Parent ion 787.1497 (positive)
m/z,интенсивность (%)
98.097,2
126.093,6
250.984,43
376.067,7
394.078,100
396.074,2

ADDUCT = [2M+H]+
NEUTRAL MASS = 393.0705
FORMULA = C18H19NO5S2
SMILES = CC1C(C(=O)O)CCCN1C(=O)c1ccc(S(=O)(=O)c2ccccc2)s1
INSTRUMENT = Bruker timsTOF Pro 2
COLLISION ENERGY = stepped 20/40/60 eV
CCS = 269.1
